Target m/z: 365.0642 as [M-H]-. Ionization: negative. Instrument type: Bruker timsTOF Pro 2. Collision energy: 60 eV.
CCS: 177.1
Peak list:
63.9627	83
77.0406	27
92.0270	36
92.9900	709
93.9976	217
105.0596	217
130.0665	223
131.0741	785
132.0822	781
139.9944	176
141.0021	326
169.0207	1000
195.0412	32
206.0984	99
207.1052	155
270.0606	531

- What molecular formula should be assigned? C16H18N2O4S2
- Predicted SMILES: S(=O)(=O)(NC)c1cccc(S(=O)(=O)Nc2ccc3c(c2)CCC3)c1
- What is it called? N1-(2,3-dihydro-1H-inden-5-yl)-N3-methylbenzene-1,3-disulfonamide
